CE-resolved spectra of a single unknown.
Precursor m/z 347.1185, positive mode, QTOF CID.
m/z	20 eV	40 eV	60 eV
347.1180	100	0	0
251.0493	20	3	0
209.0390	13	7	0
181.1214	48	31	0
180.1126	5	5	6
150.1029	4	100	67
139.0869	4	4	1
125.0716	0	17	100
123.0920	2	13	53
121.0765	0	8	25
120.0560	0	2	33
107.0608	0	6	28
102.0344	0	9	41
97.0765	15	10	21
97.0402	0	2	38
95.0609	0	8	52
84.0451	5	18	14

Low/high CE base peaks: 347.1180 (C16H19N4O3S+) / 125.0716 (C6H9N2O+).
ADDUCT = [M+H]+
FRAGMENTS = 251.0493 C11H11N2O3S+; 209.0390 C9H9N2O2S+; 150.1029 C8H12N3+; 125.0716 C6H9N2O+; 123.0920 C7H11N2+; 121.0765 C7H9N2+; 120.0560 C6H6N3+; 107.0608 C6H7N2+
FORMULA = C16H18N4O3S
SMILES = CCn1cc(C2CN(S(=O)(=O)c3ccccc3C#N)CCO2)cn1
